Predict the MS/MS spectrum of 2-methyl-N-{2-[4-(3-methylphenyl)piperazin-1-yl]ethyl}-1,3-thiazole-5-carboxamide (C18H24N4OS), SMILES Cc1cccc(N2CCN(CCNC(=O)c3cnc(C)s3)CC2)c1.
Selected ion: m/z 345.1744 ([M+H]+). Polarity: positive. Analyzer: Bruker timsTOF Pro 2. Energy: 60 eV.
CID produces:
Strong, over 30%: 98.0062 126.0013
Medium, 5 to 30%: 169.0437
Weak, up to 5%: 91.0543 118.0657 134.0971
Collision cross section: 191.5
